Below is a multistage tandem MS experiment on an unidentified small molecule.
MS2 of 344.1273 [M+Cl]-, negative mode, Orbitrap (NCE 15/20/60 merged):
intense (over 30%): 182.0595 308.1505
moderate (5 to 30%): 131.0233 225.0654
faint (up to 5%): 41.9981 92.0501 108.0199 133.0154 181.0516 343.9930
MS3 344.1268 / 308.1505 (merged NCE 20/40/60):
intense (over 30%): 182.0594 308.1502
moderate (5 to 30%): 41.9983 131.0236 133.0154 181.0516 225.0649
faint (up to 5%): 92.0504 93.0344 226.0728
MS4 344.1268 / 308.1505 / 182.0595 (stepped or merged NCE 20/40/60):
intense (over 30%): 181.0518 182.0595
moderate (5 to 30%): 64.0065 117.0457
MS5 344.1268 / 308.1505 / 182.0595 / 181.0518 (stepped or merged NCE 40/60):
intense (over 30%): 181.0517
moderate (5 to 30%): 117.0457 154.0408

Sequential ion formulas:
C17H19ClN5O-, minus ClH gives C17H18N5O-, minus C7H12NO gives C10H6N4-, minus H gives C10H5N4-
Question: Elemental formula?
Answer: C17H19N5O
Question: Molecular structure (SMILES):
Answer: c1ccc(Oc2nc(NC3CCCCC3)c3[nH]cnc3n2)cc1
